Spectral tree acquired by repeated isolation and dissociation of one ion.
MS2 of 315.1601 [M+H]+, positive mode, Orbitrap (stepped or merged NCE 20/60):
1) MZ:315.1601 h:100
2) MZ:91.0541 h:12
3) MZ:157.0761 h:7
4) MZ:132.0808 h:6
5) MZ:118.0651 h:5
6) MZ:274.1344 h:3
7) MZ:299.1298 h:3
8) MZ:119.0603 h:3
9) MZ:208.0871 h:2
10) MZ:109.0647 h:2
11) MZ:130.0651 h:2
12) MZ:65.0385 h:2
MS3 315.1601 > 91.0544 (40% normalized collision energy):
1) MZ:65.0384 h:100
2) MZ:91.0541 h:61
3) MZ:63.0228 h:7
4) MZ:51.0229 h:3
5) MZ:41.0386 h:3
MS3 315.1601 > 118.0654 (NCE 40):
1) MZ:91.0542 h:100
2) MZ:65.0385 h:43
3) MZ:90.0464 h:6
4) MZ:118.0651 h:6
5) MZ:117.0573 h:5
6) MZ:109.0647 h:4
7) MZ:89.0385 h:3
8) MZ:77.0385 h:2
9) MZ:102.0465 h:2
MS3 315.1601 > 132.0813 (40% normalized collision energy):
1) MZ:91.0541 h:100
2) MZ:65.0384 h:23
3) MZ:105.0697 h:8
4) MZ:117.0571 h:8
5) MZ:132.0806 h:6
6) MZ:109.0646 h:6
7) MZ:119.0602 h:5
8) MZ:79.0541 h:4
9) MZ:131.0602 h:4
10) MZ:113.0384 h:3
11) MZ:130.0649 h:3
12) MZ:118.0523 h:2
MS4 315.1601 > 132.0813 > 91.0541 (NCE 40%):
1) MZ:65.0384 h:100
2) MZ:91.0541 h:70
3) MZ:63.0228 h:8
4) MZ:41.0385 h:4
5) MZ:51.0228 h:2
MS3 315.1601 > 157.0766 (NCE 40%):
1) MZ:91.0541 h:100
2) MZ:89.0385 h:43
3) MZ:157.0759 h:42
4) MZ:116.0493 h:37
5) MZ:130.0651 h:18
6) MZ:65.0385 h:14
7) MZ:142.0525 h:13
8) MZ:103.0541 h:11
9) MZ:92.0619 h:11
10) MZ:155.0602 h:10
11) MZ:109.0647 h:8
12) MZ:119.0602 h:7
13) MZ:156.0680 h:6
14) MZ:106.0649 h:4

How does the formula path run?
C20H19N4+ -(C13H12N4)-> C7H7+
Q: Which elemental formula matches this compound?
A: C20H18N4
Q: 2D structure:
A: Cc1ccc(-c2nnc(C)c3nn(-c4ccc(C)cc4)cc23)cc1
